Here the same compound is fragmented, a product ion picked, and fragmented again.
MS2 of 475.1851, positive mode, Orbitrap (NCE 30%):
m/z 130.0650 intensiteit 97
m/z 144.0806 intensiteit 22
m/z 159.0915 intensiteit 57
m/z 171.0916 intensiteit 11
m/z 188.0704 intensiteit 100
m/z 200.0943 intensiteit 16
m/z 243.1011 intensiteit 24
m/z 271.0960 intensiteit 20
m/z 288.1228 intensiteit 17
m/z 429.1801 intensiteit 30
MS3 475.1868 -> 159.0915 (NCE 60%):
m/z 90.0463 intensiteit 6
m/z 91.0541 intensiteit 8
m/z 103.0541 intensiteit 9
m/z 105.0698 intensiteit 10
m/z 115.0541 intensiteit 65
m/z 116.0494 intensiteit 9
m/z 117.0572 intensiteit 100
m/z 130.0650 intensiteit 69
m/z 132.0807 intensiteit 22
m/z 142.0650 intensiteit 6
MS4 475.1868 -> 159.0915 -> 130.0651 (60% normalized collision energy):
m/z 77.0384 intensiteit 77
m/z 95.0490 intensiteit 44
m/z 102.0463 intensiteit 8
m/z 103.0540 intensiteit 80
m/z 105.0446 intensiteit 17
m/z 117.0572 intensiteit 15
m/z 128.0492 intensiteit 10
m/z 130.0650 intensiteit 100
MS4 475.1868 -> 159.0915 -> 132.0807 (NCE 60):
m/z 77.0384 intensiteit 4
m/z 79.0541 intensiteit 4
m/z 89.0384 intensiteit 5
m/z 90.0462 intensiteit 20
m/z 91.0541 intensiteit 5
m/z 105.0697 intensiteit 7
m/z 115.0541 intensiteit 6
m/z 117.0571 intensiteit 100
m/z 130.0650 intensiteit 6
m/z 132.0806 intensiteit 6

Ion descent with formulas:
C27H27N2O6+ -(C17H16O6)-> C10H11N2+ -(CH3N)-> C9H8N+
C27H27N2O6+ -(C17H16O6)-> C10H11N2+ -(CHN)-> C9H10N+
- Note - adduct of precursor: [M+H]+
- Best-fit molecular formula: C27H26N2O6
- Compound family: Carboxylic acids and derivatives
- Predicted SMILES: Cc1cc(OCC(=O)NC(Cc2c[nH]c3ccccc23)C(=O)O)c2c3c(c(=O)oc2c1)CCCC3
- State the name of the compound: EiM07-17269
